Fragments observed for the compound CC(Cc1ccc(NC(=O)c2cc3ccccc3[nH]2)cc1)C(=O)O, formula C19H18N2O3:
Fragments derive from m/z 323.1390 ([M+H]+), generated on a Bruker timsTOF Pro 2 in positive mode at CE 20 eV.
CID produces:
**major (>30%)** 118.0656 [C8H8N+] / 249.1028 [C16H13N2O+]
**moderate (5-30%)** 106.0657 [C7H8N+] / 134.0970 [C9H12N+] / 144.0447 [C9H6NO+] / 277.1345 [C18H17N2O+] / 305.1289 [C19H17N2O2+] / 323.1401 [C19H19N2O3+]
**minor (<5%)** 206.0821 [C11H12NO3+]
CCS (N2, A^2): 175.5
